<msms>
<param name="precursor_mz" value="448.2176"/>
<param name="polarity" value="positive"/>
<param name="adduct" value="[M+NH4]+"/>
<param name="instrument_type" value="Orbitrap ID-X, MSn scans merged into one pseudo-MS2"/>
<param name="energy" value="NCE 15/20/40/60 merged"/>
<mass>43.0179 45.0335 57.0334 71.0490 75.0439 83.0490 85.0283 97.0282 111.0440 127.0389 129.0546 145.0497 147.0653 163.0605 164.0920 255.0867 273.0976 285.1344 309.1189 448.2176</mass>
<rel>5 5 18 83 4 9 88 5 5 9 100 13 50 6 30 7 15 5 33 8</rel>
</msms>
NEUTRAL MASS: 430.1839
FORMULA: C20H30O10
NP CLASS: Shikimates and Phenylpropanoids; Phenylethanoids (C6-C2); Phenylethanoids
SMILES: CC1OC(OCC2OC(OCCc3ccccc3)C(O)C(O)C2O)C(O)C(O)C1O
NAME: 2-Phenylethyl D-rutinoside
REPORTED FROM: Atractylodes lancea, Atractylodes japonica
